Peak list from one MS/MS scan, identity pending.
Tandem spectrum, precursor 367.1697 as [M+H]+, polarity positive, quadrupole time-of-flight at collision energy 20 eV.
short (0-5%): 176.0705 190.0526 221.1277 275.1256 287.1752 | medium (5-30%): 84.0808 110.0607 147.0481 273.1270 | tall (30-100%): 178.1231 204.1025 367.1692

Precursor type [M+H]+; M(neutral) = 367.1697 - 1.0073 = 366.1624 Da.
Of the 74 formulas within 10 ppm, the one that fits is C18H26N2O4S (+3.0 ppm, RDBE 7).
Identify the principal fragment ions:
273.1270 C12H21N2O3S+, loss of C6H6O
204.1025 C12H14NO2+, loss of C6H13NO2S
178.1231 C11H16NO+, loss of C7H11NO3S
147.0481 C6H11O2S+, loss of C12H16N2O2
84.0808 C5H10N+, loss of C13H17NO4S; tetrahydropyridinium (piperidine type)
So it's O(c1ccccc1)C1CCN(C(=O)NCC2(CS(C)(=O)=O)CC2)CC1, which fits C18H26N2O4S.
